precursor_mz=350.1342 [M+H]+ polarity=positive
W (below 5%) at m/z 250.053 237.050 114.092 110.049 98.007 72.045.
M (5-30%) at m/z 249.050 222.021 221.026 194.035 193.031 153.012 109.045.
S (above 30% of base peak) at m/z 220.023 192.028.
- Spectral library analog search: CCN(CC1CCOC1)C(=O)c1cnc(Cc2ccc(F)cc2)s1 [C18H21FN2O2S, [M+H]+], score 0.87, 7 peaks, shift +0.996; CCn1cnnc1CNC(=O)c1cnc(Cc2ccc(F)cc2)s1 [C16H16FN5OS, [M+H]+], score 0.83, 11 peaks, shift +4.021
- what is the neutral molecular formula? C17H20FN3O2S
- What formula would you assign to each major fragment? 249.050 C12H10FN2OS+; 237.050 C11H10FN2OS+; 220.023 C11H7FNOS+; 192.028 C10H7FNS+; 114.092 C6H12NO+; 109.045 C7H6F+
- Unsaturation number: 9
- Identify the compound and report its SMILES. CC(C)NC(=O)CCNC(=O)c1cnc(Cc2ccc(F)cc2)s1
- Which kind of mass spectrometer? Bruker timsTOF Pro 2
- CE: 40 eV
- Collision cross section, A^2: 192.7
